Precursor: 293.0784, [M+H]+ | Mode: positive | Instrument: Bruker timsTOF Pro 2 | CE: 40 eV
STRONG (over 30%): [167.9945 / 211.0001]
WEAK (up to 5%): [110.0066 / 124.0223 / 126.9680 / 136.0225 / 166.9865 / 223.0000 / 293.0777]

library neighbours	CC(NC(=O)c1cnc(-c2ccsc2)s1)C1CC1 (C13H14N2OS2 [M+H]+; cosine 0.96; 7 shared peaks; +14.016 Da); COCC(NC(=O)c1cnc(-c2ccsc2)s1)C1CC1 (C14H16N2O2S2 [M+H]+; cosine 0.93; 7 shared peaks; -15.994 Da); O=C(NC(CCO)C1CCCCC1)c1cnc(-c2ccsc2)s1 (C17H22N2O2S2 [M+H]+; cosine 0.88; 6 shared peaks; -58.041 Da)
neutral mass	292.0704
formula	C14H16N2OS2
precursor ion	C14H17N2OS2+
fragments	211.0001 C8H7N2OS2+; 167.9945 C7H6NS2+
smiles	CCC1(CNC(=O)c2cnc(-c3ccsc3)s2)CC1
